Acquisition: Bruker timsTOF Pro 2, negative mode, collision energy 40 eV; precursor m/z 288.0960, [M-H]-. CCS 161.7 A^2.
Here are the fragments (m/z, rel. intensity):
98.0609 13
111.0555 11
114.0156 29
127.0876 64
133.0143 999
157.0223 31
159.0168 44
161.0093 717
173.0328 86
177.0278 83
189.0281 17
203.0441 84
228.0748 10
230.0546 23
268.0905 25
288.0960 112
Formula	C12H14F3N3O2
Smiles	CC1(C)C(=O)NCCN1C(=O)c1c[nH]c(C(F)(F)F)c1
